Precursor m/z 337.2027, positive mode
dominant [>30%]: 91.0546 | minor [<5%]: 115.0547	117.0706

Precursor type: [M+H]+. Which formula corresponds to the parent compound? C20H24N4O. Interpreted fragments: 91.0546 C7H7+. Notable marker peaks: 91.0546 = benzyl/tropylium. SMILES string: O=C(N1CCN(c2cccnn2)CC1)C1(Cc2ccccc2)CCC1. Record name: 3-[4-(1-benzylcyclobutanecarbonyl)piperazin-1-yl]pyridazine. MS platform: Bruker timsTOF Pro 2. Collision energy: 60 eV. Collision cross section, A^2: 178.0.
